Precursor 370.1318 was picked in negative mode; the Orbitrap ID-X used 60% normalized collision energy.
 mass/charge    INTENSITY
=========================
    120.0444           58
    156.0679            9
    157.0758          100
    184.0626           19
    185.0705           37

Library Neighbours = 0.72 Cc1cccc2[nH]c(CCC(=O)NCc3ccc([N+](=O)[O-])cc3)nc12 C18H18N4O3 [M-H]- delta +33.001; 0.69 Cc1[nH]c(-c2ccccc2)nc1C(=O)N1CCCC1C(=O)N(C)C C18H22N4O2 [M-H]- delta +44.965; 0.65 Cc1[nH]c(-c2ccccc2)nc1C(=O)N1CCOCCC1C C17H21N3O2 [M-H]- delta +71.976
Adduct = [M+Cl]-
Formula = C20H21N3O2
Groups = lactam; benzene ring; imidazole
Smiles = CCOc1ccc(N2CC(c3nc4ccc(C)cc4[nH]3)CC2=O)cc1
